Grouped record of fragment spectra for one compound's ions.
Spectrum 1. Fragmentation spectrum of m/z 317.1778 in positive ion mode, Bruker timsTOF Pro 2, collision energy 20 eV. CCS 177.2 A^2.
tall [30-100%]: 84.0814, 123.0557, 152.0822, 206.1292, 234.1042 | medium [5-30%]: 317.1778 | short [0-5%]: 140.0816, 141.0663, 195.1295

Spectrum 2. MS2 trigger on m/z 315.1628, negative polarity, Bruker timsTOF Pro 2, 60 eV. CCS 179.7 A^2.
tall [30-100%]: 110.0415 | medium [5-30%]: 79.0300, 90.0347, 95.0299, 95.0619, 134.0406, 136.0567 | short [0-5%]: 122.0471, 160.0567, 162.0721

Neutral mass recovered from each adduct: 316.1705 from 317.1778 as [M+H]+; 316.1701 from 315.1628 as [M-H]-.
FORMULA: C17H21FN4O
FRAGMENTS: from the [M+H]+ precursor, 206.1292 C11H16N3O+, 152.0822 C7H10N3O+, 123.0557 C6H7N2O+, 84.0814 C5H10N+
SMILES: Cc1[nH]nc(C(=O)N2CCC(Nc3ccc(F)cc3)CC2)c1C
